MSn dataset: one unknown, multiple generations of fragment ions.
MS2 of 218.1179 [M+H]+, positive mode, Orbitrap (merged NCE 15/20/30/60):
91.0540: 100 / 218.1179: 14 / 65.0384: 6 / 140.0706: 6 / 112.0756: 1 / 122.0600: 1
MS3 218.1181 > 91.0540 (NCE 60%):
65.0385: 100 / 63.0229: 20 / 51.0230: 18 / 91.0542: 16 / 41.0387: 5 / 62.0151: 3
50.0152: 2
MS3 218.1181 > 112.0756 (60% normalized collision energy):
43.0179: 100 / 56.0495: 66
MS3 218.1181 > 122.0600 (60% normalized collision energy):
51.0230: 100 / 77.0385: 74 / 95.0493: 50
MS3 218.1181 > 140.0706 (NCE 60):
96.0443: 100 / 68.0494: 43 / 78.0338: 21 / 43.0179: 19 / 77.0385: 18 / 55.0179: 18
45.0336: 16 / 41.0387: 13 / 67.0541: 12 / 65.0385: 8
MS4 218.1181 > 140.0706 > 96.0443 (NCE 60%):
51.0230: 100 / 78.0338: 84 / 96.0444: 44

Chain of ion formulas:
C13H16NO2+ -(C6H9NO2)-> C7H7+
C13H16NO2+ -(C7H6O)-> C6H10NO+
C13H16NO2+ -(C6H8O)-> C7H8NO+
C13H16NO2+ -(C6H6)-> C7H10NO2+ -(C2H4O)-> C5H6NO+
{"formula": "C13H15NO2", "smiles": "CC(=O)C1CCC(=O)N1Cc1ccccc1"}
